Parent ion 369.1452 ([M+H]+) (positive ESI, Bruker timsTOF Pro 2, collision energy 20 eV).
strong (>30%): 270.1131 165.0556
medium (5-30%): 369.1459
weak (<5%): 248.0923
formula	C20H20N2O5
fragments	270.1131 C16H16NO3+; 165.0556 C9H9O3+
smiles	COc1cc(OC)cc(C(=O)Nc2ccc(CN3C(=O)CCC3=O)cc2)c1
name	N-{4-[(2,5-dioxopyrrolidin-1-yl)methyl]phenyl}-3,5-dimethoxybenzamide
